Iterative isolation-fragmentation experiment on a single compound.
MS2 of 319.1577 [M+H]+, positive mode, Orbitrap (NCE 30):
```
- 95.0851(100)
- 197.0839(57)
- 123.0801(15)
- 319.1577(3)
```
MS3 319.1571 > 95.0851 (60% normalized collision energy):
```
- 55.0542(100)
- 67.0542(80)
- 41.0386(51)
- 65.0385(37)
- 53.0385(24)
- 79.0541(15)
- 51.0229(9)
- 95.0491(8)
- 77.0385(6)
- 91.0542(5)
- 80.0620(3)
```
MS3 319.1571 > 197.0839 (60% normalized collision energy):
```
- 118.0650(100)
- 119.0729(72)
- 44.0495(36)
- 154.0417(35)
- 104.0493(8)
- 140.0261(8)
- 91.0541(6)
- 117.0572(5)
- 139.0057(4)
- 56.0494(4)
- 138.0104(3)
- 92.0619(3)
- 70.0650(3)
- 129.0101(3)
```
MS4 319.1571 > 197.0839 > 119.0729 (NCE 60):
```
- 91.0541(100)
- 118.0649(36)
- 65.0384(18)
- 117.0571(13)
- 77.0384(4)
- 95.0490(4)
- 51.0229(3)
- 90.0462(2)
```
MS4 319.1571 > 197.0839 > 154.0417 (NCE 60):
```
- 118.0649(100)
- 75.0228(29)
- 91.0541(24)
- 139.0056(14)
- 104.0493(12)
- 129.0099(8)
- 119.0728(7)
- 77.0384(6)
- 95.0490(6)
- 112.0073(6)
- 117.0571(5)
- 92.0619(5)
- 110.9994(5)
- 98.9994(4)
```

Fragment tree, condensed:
C18H24ClN2O+ -(C11H13ClN2O)-> C7H11+
C18H24ClN2O+ -(C8H10O)-> C10H14ClN2+ -(C2H5ClN)-> C8H9N+
C18H24ClN2O+ -(C8H10O)-> C10H14ClN2+ -(C2H5N)-> C8H9ClN+
1. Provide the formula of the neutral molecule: C18H23ClN2O
2. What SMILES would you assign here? O=C(C1CC2CCC1C2)N1CCN(c2cccc(Cl)c2)CC1
